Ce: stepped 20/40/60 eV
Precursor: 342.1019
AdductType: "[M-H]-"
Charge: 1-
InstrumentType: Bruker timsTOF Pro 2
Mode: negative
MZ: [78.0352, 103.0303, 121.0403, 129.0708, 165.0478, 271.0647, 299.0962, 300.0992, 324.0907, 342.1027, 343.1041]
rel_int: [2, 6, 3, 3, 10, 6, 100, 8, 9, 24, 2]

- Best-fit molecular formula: C18H18ClN3O2
- Give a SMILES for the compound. NC(=O)c1ncccc1C(=O)NCC1(c2ccc(Cl)cc2)CCC1
